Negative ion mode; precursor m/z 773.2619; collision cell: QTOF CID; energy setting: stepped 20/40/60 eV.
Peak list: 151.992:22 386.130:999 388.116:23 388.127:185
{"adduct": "[2M-H]-", "formula": "C20H22ClN3O3", "rdbe": "11", "groups": "amide, benzene ring, pyridine, aryl chloride", "smiles": "Cn1ccc(C(=O)Nc2ccc(Cl)c(C(=O)NC3CCCCC3)c2)cc1=O"}
